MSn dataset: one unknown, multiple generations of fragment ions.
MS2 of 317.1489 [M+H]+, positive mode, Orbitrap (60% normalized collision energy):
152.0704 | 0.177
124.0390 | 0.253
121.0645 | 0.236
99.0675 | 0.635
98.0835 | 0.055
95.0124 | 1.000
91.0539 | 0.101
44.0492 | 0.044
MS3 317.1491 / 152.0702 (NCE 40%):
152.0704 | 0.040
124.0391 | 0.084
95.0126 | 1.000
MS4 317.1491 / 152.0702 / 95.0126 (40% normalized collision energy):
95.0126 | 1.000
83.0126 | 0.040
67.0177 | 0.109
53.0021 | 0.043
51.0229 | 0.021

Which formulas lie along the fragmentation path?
C17H21N2O4+, minus C9H11NO2 gives C8H10NO2+, minus C3H7N gives C5H3O2+
Q: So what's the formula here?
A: C17H20N2O4
Q: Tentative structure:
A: Cc1ccccc1OCC(=O)NCCCNC(=O)c1ccco1
